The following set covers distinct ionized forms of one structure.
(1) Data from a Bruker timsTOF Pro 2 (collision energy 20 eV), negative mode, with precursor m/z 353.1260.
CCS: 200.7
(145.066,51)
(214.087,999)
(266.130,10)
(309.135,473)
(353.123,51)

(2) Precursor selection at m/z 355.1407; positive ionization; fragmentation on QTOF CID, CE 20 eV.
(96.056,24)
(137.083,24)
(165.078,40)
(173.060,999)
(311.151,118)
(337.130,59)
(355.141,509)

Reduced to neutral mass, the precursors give 354.1333 from 353.1260 as [M-H]-, 354.1334 from 355.1407 as [M+H]+.
formula	C18H18N4O4
fragments	from the [M-H]- precursor, 309.135 C17H17N4O2-; 214.087 C13H12NO2-; 145.066 C10H9O-
smiles	c12cc(C)c(C)cc1occ2C(=O)N1Cc2nnc(C)n2CC1C(=O)O
